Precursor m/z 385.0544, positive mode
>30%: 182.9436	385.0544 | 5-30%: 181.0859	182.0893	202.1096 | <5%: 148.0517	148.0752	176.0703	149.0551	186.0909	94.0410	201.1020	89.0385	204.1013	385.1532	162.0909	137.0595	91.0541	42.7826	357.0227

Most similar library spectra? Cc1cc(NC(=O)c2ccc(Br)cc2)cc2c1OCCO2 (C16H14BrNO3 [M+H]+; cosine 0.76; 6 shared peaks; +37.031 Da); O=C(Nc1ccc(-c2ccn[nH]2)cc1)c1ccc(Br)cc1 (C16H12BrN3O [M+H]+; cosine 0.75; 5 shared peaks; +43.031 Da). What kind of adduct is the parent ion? [M+H]+. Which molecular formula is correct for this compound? C19H17BrN2O2. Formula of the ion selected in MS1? C19H18BrN2O2+. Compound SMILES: O=C(Nc1cc2c3c(c1)CCC(=O)N3CCC2)c1ccccc1Br. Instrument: Orbitrap ID-X, MSn scans merged into one pseudo-MS2. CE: stepped or merged NCE 15/20/40/60.
